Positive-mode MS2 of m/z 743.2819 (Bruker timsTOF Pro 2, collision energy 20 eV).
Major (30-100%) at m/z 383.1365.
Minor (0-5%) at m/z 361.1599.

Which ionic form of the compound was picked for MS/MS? [2M+Na]+
Molecular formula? C22H20N2O3
Interpreted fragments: 383.1365 C22H20N2NaO3+
